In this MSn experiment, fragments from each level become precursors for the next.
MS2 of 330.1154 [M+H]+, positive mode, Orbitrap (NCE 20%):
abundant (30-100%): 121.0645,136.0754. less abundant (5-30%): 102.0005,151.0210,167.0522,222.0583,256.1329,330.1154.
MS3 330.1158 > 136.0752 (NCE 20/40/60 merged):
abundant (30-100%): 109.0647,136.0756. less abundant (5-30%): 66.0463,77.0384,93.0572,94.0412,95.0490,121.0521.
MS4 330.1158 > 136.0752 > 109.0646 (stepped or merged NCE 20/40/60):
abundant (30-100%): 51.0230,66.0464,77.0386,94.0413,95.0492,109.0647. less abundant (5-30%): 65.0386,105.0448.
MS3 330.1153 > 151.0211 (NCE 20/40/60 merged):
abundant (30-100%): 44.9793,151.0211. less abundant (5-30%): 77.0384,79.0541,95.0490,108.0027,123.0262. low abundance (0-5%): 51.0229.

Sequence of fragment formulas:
C18H20NO3S+ -(C10H10O2S)-> C8H10NO+ -(CHN)-> C7H9O+
C18H20NO3S+ -(C10H13NO2)-> C8H7OS+
FORMULA	C18H19NO3S
SMILES	COc1ccc(C2SCC(=O)N2Cc2cccc(OC)c2)cc1
NAME	3-(3-methoxybenzyl)-2-(4-methoxyphenyl)-1,3-thiazolidin-4-one
